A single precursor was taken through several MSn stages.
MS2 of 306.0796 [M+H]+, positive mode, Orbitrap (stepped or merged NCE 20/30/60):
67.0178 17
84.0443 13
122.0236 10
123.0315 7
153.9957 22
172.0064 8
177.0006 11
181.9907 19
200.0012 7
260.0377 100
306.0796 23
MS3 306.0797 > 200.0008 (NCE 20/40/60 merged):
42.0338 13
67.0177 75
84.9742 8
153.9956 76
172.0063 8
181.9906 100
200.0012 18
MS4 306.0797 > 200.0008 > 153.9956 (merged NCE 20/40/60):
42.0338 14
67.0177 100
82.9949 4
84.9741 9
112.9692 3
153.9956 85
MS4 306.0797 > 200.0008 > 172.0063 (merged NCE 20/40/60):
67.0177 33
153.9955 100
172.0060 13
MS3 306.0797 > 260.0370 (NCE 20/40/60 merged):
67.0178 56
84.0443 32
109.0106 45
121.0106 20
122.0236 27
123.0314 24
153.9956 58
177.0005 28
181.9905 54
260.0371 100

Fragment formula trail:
C15H16NO4S+ -(C8H10)-> C7H6NO4S+ -(CH2O2)-> C6H4NO2S+
C15H16NO4S+ -(C8H10)-> C7H6NO4S+ -(CO)-> C6H6NO3S+
C15H16NO4S+ -(C2H6O)-> C13H10NO3S+
Molecular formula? C15H15NO4S. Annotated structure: c1ccc(Sc2c(O)c(C(=O)OCC)c(C)[nH]c2=O)cc1.
